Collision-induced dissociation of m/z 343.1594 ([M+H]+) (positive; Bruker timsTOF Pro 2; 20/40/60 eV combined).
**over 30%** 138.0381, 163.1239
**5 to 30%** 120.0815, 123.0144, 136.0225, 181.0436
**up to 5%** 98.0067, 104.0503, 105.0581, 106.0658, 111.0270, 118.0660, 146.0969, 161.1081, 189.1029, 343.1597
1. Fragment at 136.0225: C7H6NS+
2. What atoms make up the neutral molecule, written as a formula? C18H22N4OS
3. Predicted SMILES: O=C(NC(c1nccs1)C1CC1)N1CCN(c2ccccc2)CC1
